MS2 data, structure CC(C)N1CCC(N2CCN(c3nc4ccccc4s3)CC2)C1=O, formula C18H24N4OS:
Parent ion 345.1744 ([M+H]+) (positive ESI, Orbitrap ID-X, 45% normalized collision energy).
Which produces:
177.0480;100 = C9H9N2S+, 72.0806;68 = C4H10N+, 246.1059;59 = C13H16N3S+, 96.0805;19 = C6H10N+, 345.1740;16 = C18H25N4OS+, 169.1335;15 = C9H17N2O+, 203.0638;14 = C11H11N2S+, 70.0649;7 = C4H8N+, 195.1489;7 = C11H19N2O+, 139.1229;7 = C8H15N2+, 151.0322;6 = C7H7N2S+, 98.0598;3 = C5H8NO+, 136.0214;3 = C7H6NS+, 127.0864;3 = C6H11N2O+, 84.0441;3 = C4H6NO+, 84.0806;3 = C5H10N+, 150.0369;2, 124.0755;2 = C7H10NO+
